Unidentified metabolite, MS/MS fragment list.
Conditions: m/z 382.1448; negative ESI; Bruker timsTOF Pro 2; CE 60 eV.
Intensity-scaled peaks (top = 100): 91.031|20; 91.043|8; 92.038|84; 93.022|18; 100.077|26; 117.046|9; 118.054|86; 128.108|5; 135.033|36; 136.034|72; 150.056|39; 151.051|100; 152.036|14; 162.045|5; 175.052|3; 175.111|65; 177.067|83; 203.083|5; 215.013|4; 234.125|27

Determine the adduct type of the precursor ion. [M-H]-. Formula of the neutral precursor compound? C17H25N3O5S. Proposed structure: COC(=O)c1ccc(S(=O)(=O)NC2CCN(C(=O)CC(C)C)CC2)cn1.
